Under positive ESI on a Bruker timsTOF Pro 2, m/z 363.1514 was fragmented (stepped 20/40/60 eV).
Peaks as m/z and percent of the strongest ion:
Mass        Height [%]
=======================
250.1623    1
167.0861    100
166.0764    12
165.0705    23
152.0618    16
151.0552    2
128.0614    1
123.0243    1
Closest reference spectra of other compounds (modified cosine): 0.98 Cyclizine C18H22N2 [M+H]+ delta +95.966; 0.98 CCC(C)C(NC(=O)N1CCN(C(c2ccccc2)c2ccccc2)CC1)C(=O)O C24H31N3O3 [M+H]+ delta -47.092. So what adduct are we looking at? [M+H]+. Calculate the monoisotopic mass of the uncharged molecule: 362.1431. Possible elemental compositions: C13H22N4O8 (+1.0 ppm), C22H19FN2O2 (+2.9 ppm), C10H22N10OS2 (+6.0 ppm), C13H22F4N2O5 (-6.5 ppm), C15H24FN2O5P (+9.5 ppm); 90 CHNOPSFCl formulas within 10 ppm. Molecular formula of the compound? C22H19FN2O2. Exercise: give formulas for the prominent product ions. 166.0764 C13H10+. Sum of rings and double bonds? 14. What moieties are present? amide, benzene ring, aryl fluoride. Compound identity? N-(diphenylmethyl)-2-[(4-fluorophenyl)formamido]acetamide. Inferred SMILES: O=C(CNC(=O)c1ccc(F)cc1)NC(c1ccccc1)c1ccccc1.
